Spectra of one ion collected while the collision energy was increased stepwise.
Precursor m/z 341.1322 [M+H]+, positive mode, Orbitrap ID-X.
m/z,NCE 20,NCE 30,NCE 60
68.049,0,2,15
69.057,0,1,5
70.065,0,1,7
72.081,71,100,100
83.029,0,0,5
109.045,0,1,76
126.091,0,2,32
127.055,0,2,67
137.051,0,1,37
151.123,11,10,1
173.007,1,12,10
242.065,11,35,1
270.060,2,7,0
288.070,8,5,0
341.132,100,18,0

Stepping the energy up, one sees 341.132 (C16H22FN2O3S+) lose its lead to 72.081 (C4H10N+).
- What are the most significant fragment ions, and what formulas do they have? 242.065 C11H13FNO2S+; 173.007 C7H6FO2S+; 151.123 C9H15N2+; 126.091 C7H12NO+; 109.045 C7H6F+; 72.081 C4H10N+; 68.049 C4H6N+
- Empirical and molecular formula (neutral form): C16H21FN2O3S
- Annotated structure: S(=O)(=O)(c1cc(C)cc(F)c1)N1CCC(C(=O)N2CCCC2)C1
